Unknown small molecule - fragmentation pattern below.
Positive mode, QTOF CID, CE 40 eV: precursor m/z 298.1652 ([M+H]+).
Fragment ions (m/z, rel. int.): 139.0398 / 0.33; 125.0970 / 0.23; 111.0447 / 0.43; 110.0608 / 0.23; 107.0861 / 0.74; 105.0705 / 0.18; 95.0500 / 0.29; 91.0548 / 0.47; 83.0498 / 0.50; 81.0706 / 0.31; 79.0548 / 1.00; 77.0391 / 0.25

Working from [M+H]+: M = 298.1652 - 1.0073 = 297.1579 Da.
For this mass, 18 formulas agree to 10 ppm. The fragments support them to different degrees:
C15H23NO5 +1.0 ppm, 100%
C16H19N5O -3.5 ppm, 85%
C13H20FN5O2 -7.3 ppm, 93%
C14H24N3O2P -9.1 ppm, 93%
On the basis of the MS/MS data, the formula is C15H23NO5 (+1.0 ppm; 5 rings and double bonds).
Top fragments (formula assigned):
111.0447 C6H7O2+, loss of C9H17NO3
107.0861 C8H11+, loss of C7H13NO5
91.0548 C7H7+, loss of C8H17NO5
83.0498 C5H7O+, loss of C10H17NO4
79.0548 C6H7+, loss of C9H17NO5
Taken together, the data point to (3R,4S,5R)-3,4,5-trihydroxy-N-(octahydro-1-benzofuran-4-yl)cyclohex-1-ene-1-carboxamide (C15H23NO5; O=C(NC1CCCC2OCCC12)C1=CC(O)C(O)C(O)C1).
